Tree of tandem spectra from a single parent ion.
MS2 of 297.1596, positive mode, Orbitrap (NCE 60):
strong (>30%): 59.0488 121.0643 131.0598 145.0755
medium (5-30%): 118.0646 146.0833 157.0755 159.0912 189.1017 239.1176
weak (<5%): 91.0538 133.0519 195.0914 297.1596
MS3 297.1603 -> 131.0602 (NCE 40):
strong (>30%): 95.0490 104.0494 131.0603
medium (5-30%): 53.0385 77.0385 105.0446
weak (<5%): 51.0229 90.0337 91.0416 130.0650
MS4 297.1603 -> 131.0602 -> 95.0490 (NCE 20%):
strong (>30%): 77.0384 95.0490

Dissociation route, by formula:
C18H21N2O2+ -(C10H14O2)-> C8H7N2+
Ion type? [M+H]+. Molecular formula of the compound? C18H20N2O2. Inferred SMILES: COCCn1c(Cc2ccc(OC)cc2)nc2ccccc21.
